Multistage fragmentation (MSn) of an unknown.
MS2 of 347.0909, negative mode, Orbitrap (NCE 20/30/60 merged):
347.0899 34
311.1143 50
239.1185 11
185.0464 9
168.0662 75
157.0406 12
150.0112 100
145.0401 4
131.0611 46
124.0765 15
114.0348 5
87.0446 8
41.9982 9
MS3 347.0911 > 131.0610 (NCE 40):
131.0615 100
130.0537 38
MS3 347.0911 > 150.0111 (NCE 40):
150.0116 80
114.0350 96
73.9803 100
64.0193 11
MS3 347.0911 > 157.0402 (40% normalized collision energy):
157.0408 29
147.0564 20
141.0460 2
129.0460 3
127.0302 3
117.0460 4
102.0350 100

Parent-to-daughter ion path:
C16H16ClN4O3- -(C7H11ClN2O2)-> C9H5N2O-
Q: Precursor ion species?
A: [M-H]-
Q: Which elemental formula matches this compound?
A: C16H17ClN4O3
Q: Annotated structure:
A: O=C(NC1CCC(C(=O)O)CC1)c1cnnn1-c1ccccc1Cl
